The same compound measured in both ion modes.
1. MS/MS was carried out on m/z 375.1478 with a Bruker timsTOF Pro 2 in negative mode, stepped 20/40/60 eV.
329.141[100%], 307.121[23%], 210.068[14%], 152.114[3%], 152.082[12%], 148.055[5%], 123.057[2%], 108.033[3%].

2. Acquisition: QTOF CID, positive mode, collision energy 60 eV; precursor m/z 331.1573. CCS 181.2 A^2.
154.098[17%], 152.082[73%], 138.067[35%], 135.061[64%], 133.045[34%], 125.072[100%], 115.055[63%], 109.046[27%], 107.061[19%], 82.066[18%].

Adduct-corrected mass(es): 330.1496 from 375.1478 as [M+HCOO]-, 330.1500 from 331.1573 as [M+H]+.
FORMULA	C17H19FN4O2
FRAGMENTS	from the [M+HCOO]- precursor, 329.141 C17H18FN4O2-; 152.082 C7H10N3O-; 148.055 C9H7FN-; 108.033 C5H4N2O-
NAME	N-(4-fluoro-2,3-dihydro-1H-inden-1-yl)-3-hydroxy-1-methyl-1H,4H,5H,6H,7H-pyrazolo[3,4-c]pyridine-6-carboxamide
SMILES	Cn1nc(O)c2c1CN(C(=O)NC1CCc3c(F)cccc31)CC2
